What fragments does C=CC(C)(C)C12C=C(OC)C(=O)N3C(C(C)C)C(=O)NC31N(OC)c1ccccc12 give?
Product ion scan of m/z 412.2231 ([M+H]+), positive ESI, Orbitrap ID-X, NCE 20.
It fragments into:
strong (>30%): 256.134 350.187 381.206
medium (5-30%): 280.109 312.135 313.143 344.161 349.179 380.198
weak (<5%): 228.077 252.114 281.120 322.193 343.153 364.202 412.224
